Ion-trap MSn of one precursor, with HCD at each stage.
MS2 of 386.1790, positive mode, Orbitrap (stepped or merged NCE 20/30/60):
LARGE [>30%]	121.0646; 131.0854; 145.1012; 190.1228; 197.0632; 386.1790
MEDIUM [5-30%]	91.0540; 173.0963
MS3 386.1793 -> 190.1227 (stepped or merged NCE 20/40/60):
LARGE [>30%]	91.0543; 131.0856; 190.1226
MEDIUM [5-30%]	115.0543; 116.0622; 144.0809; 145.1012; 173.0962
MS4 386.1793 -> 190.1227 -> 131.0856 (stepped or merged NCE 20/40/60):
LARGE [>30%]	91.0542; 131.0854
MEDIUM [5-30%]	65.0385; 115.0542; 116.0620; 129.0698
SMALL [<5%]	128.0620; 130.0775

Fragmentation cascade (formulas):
C22H28NO3S+ -(C10H12O2S)-> C12H16NO+ -(C2H5NO)-> C10H11+
adduct: [M+H]+
formula: C22H27NO3S
smiles: CCS(=O)(=O)c1ccc(C(C)NC(=O)C2(c3cccc(C)c3)CCC2)cc1
